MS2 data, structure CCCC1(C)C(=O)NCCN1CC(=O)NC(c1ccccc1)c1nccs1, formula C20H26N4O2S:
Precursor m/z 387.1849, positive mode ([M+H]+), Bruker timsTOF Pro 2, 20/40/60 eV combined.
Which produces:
84.0808 5 C5H10N+
112.1126 5 C7H14N+
127.0872 10 C6H11N2O+
140.1076 20 C8H14NO+
141.1393 36 C8H17N2+
169.1344 22 C9H17N2O+
173.0300 15 C10H7NS+
174.0381 100 C10H8NS+
176.0372 6
359.1907 68 C19H27N4OS+
387.1856 32 C20H27N4O2S+
